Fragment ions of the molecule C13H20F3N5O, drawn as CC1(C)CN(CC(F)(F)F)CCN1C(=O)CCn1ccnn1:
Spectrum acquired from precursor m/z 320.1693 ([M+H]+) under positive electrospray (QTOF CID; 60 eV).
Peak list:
s [> 30 %]: 83.011, 96.081, 98.061, 110.022, 124.037, 179.079
m [5–30 %]: 82.066, 152.069, 153.064, 164.069, 165.077, 180.100
CCS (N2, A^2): 167.4
